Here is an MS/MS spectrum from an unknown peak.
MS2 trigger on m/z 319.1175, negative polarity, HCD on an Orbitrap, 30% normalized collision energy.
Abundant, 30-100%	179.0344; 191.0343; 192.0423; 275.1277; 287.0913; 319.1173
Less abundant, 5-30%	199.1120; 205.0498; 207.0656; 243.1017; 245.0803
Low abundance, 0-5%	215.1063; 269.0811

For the [M-H]- case the neutral comes to 319.1175 + 1.0073 = 320.1248 Da.
At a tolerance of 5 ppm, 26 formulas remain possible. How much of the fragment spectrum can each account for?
C8H19F3N6O2S +1.7 ppm, 66%
C15H22F2O3S -3.1 ppm, 93%
C17H20O6 -3.8 ppm, 97%
C8H22FN4O6P -4.1 ppm, 97%
C9H22ClFN4O5 -4.7 ppm, 75%
Equal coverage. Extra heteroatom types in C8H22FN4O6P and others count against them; C17H20O6 stands (-3.8 ppm, RDBE 8).
Key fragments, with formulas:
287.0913 C16H15O5-, loss of methanol (CH4O)
275.1277 C16H19O4-, loss of carbon dioxide (CO2)
192.0423 C10H8O4-, loss of C7H11O2
191.0343 C10H7O4-, loss of C7H12O2
179.0344 C9H7O4-, loss of C8H12O2
Which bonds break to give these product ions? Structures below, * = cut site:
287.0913 *c1c(C)c2c(c(O)c1CC=C(C)CCC(=O)O)C(=O)OC2
275.1277 *CCC(C)=CCc1c(O)c2c(c(C)c1OC)COC2=O
192.0423 *c1c(O)c2c(c(C)c1OC)COC2=O
191.0343 *c1c(O)c2c(c(C)c1OC)COC2=O
NP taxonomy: Polyketides; Cyclic polyketides
Primary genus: Penicillium
Our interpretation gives mycophenolic acid (C17H20O6): COc1c(C)c2c(c(O)c1CC=C(C)CCC(=O)O)C(=O)OC2
